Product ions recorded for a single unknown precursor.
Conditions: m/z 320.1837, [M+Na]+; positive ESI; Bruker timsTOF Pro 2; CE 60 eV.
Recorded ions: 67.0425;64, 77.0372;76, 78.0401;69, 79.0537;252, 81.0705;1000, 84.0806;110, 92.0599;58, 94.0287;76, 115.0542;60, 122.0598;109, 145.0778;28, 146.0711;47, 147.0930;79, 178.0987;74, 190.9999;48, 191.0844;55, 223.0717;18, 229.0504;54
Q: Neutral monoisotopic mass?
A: 297.1940
Q: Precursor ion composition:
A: C16H27NNaO4+
Q: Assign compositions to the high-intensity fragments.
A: 84.0806 C5H10N+, 81.0705 C6H9+, 79.0537 C6H7+
Q: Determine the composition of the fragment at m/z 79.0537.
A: C6H7+
Q: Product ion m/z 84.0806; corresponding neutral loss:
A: C11H17NaO4
Q: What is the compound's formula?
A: C16H27NO4
Q: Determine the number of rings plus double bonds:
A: 4
Q: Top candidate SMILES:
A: CCC(=O)N1CCCCC1C(=O)OC1CCCC(OC)C1
Q: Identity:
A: 3-methoxycyclohexyl 1-propanoylpiperidine-2-carboxylate
